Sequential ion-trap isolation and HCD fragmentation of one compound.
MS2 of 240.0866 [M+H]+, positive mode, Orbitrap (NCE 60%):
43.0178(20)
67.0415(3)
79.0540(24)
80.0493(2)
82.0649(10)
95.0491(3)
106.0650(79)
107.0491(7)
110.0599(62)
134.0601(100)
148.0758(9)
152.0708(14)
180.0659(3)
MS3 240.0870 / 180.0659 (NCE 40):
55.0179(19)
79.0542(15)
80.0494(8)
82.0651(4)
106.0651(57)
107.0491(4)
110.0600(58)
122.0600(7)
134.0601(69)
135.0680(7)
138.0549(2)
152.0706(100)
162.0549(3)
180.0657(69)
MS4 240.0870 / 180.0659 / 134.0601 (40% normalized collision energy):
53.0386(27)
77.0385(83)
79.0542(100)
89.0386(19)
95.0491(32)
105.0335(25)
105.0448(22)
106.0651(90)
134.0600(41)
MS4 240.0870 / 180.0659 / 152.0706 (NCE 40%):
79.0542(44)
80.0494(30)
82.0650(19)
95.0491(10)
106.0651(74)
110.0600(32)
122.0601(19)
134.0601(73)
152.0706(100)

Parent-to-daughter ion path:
C11H14NO5+, minus C2H4O2 gives C9H10NO3+, minus CH2O2 gives C8H8NO+
C11H14NO5+, minus C2H4O2 gives C9H10NO3+, minus CO gives C8H10NO2+
So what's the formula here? C11H13NO5
What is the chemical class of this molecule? Organooxygen compounds / Carbonyl compounds
Resolved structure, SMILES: CC(=O)c1[nH]cc(CCC(=O)O)c1CC(=O)O
